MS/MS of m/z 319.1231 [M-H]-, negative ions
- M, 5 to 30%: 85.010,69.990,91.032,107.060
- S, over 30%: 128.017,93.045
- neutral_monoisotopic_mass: 320.1307
- Formula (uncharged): C15H20N4O2S
- What's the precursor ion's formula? C15H19N4O2S-
- Assign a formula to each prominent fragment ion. 128.017 C5H6NOS-; 107.060 C6H7N2-; 93.045 C5H5N2-
- Which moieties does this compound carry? amide; pyridine; thiazole
- Structure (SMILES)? Cc1sc(=O)n(CCC(=O)NCCNc2ccccn2)c1C
- MS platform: Bruker timsTOF Pro 2
- Which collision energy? 60 eV
- Collision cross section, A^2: 171.2
